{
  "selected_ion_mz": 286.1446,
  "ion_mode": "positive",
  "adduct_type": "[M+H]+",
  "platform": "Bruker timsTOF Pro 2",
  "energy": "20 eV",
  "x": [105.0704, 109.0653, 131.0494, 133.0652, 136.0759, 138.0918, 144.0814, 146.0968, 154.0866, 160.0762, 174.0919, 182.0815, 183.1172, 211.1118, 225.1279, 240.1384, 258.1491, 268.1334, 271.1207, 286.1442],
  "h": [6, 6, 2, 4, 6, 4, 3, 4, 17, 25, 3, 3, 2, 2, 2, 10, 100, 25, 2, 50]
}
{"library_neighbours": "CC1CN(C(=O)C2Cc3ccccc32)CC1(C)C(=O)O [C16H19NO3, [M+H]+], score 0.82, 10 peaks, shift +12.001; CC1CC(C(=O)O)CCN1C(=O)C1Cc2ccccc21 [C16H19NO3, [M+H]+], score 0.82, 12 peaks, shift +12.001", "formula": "C17H19NO3", "groups": "carboxylic acid, amide, benzene ring, piperidine", "smiles": "O=C(O)C1CC12CCN(C(=O)C1Cc3ccccc31)CC2", "name": "6-{bicyclo[4.2.0]octa-1,3,5-triene-7-carbonyl}-6-azaspiro[2.5]octane-1-carboxylic acid"}
